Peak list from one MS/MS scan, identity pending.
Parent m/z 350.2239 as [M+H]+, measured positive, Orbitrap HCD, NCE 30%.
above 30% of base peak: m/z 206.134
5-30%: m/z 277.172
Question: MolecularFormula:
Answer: C19H28FN3O2
Question: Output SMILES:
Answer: CC(NC(=O)CN1CCC(Cc2cccc(F)c2)CC1)C(=O)N(C)C
